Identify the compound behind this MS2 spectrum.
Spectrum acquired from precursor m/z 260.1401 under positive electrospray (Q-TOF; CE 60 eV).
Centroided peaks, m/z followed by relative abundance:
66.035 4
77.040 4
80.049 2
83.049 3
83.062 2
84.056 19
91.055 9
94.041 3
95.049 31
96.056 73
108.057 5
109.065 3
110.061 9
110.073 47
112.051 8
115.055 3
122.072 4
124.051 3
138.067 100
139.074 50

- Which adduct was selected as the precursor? [M+H]+
- Give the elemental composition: C14H17N3O2
- Candidate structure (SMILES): CCc1ccccc1OCc1nnc2n1CCOC2
- Identity: 3-[(2-ethylphenoxy)methyl]-5H,6H,8H-[1,2,4]triazolo[3,4-c][1,4]oxazine
